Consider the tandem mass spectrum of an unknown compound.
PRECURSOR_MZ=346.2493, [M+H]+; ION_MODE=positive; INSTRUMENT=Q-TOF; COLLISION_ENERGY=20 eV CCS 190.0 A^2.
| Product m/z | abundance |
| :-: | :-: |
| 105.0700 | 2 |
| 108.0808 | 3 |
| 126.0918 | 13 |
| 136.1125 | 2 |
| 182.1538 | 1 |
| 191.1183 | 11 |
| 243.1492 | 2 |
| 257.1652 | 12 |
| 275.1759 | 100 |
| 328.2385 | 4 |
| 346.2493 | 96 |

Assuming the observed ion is [M+H]+, M is 346.2493 - 1.0073 = 345.2420 Da.
With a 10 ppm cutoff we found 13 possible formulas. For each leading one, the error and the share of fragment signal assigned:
C13H31N9S -0.8 ppm, 72%
C20H31N3O2 +1.1 ppm, 100%
C10H29F2N9O2 +2.3 ppm, 79%
Since C20H31N3O2 explains more fragment intensity than any rival, it was chosen (+1.1 ppm, RDBE 7).
MS2 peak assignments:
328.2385 C20H30N3O+, loss of water (H2O)
275.1759 C16H23N2O2+, loss of C4H9N
257.1652 C16H21N2O+, loss of C4H11NO
191.1183 C11H15N2O+, loss of C9H17NO
126.0918 C7H12NO+, loss of C13H20N2O
Solution: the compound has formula C20H31N3O2 and SMILES Cc1cccc(CNC(=O)CN2CCC(CO)(NCC3CC3)CC2)c1.
